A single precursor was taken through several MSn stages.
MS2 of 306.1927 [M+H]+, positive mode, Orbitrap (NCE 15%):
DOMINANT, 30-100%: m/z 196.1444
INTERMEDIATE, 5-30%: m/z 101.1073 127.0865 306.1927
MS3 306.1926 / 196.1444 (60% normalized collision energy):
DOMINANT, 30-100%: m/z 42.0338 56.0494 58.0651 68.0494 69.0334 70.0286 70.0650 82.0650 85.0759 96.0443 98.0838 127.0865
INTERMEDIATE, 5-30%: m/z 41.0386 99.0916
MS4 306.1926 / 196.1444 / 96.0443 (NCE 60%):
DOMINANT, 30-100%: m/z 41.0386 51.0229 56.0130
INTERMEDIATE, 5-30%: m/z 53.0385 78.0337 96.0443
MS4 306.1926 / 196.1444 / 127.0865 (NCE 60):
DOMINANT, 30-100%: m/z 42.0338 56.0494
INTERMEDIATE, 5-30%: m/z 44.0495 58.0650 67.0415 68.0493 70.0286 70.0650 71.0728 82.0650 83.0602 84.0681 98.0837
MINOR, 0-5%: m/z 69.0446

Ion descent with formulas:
C15H24N5O2+, minus C5H6N2O gives C10H18N3O+, minus C5H12N2 gives C5H6NO+
C15H24N5O2+, minus C5H6N2O gives C10H18N3O+, minus C4H7N gives C6H11N2O+
Q: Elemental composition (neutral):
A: C15H23N5O2
Q: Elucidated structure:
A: Cc1ccc(OC2CCN(C(=O)N3CCN(C)CC3)C2)nn1
